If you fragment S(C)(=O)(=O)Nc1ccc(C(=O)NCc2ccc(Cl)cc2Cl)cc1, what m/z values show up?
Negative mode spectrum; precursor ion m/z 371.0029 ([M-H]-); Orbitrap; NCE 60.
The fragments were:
tall (30-100%): 92.0502 [C6H6N-] 117.0454 [C7H5N2-]
medium (5-30%): 41.9982 [CNO-] 63.9620 [O2S-] 76.9698 [CHO2S-] 91.0423 [C6H5N-] 116.0375 [C7H4N2-] 134.0482 [C7H6N2O-] 170.0275 [C7H8NO2S-] 220.0635 [C14H8N2O-]
short (0-5%): 255.0321 [C14H8ClN2O-] 292.0163 [C14H10Cl2N2O-]
